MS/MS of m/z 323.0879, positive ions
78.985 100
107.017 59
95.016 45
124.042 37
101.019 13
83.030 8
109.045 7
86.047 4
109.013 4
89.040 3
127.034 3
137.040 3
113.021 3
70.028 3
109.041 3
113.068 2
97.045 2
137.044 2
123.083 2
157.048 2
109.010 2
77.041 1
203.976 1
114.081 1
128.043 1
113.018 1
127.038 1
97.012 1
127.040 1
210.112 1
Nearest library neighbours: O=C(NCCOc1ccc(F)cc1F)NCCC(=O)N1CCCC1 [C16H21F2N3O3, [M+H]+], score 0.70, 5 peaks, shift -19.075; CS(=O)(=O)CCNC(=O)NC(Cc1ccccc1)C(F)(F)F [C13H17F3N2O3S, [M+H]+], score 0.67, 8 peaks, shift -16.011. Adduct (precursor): [M+H]+. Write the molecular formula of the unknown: C12H16F2N2O4S. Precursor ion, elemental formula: C12H17F2N2O4S+. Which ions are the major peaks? 107.017 C3H7O2S+; 95.016 C2H7O2S+; 78.985 CH3O2S+. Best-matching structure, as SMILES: CS(=O)(=O)CCNC(=O)NCCOc1ccc(F)cc1F. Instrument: Bruker timsTOF Pro 2. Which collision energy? 60 eV. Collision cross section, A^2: 166.4.
